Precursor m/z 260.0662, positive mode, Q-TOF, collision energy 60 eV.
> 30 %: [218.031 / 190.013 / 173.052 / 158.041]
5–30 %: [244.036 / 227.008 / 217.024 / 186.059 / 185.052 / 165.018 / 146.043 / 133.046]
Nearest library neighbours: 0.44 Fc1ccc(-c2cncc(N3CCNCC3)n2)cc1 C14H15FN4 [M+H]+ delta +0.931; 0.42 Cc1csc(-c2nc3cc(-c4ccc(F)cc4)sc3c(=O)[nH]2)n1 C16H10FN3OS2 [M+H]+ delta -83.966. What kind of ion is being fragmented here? [M+H]+. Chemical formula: C13H10FN3S. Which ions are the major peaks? 244.036 C12H7FN3S+, 227.008 C12H4FN2S+. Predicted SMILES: CNc1ncnc2scc(-c3ccc(F)cc3)c12.
